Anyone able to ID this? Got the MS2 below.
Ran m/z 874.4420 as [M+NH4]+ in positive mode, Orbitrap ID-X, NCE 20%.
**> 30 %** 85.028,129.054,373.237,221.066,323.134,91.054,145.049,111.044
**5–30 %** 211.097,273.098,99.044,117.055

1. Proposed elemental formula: C42H64O18
2. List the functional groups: lactone; alcohol; methoxy; glycoside
3. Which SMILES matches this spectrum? C=C1C(C2=CC(=O)OC2)CCC2(O)C1CC1C2CCC2CC(OC3OC(C)C(OC4OC(COC5OC(CO)C(O)C(O)C5O)C(O)C(O)C4O)C(OC)C3O)CCC21C
4. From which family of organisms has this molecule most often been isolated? Apocynaceae
